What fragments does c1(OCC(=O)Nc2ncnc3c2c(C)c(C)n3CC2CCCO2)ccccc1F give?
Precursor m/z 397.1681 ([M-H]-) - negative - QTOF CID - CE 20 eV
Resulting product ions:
(111.026 100.0)
(285.135 5.4)
(339.163 2.3)
(349.167 6.2)
(377.162 6.3)
(397.168 88.3)
